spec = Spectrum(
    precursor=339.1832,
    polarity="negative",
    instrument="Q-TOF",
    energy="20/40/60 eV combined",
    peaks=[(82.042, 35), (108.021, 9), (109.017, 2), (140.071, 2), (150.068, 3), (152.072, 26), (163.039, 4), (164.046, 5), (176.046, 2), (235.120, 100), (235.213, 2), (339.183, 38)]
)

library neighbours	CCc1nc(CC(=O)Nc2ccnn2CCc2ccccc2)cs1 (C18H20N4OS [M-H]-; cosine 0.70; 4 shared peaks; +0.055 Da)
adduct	[M-H]-
candidate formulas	C11H26ClFN8O (+0.8 ppm), C19H24N4O2 (+1.6 ppm), C13H26F2N4O4 (-5.1 ppm), C18H28O6 (+5.5 ppm), C16H25F5N2 (-9.7 ppm); 38 CHNOPSFCl formulas within 10 ppm
formula	C19H24N4O2
rdbe	10
smiles	CC(C)N1CC(C(=O)Nc2ccnn2CCc2ccccc2)CC1=O
